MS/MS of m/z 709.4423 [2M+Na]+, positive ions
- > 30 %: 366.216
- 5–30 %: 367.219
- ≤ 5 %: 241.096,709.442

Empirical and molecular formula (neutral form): C20H29N3O2
Precursor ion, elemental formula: C40H58N6NaO4+
Write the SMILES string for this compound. CN(C)C(=O)c1cccc(CCNC(=O)NCC2CC3CCC2C3)c1
Identify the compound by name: 3-(2-{[({bicyclo[2.2.1]heptan-2-yl}methyl)carbamoyl]amino}ethyl)-N,N-dimethylbenzamide
Instrument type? Bruker timsTOF Pro 2
Which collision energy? stepped 20/40/60 eV
CCS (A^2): 265.8
